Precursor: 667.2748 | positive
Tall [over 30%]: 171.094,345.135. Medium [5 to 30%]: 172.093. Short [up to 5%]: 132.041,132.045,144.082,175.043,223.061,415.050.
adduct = [2M+Na]+
formula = C18H18N4O2
groups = amide; benzene ring; pyrazole
smiles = CC(NC(=O)c1cc(C2CC2)on1)c1ccc(-n2cccn2)cc1
instrument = Bruker timsTOF Pro 2
collision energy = 60 eV
ccs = 240.0
